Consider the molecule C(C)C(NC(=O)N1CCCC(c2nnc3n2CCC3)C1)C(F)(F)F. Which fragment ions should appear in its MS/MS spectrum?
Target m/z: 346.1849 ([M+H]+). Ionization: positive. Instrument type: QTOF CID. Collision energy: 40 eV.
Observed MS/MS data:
'219.125': 100 <C11H15N4O+>
'193.145': 12 <C10H17N4+>
'190.098': 3 <C10H12N3O+>
'176.119': 11 <C10H14N3+>
'164.119': 11 <C9H14N3+>
'163.111': 4
'162.103': 3
'136.087': 5 <C7H10N3+>
'124.088': 2
